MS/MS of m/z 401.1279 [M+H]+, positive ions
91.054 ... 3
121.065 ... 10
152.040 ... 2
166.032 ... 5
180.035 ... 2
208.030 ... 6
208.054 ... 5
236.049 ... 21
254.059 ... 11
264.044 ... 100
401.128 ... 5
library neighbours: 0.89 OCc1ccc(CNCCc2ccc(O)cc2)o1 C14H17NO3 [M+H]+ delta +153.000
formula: C19H20N4O4S
fragments: 264.044 C11H10N3O3S+, 236.049 C10H10N3O2S+, 121.065 C8H9O+
diagnostic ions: 91.054 = benzyl/tropylium
rdbe: 12
smiles: COc1cccc(CNC(=O)Cn2ncc3c(c2=O)N(C2CC2)C(=O)CS3)c1
instrument: Orbitrap ID-X
collision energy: NCE 15/20/60 merged
